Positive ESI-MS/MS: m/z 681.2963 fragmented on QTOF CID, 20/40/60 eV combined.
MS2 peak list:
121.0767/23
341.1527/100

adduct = [2M+H]+
formula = C17H17FN6O
smiles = Cc1nc(C(=O)NC2CC(C)n3ccnc32)nn1-c1ccc(F)cc1
